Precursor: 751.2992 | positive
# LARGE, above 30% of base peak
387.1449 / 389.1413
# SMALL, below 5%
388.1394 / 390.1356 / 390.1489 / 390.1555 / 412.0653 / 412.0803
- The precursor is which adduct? [2M+Na]+
- Anyone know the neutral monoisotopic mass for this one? 364.1554
- What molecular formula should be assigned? C19H25ClN2O3
- MS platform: Bruker timsTOF Pro 2
- CE: 40 eV
- CCS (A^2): 253.3
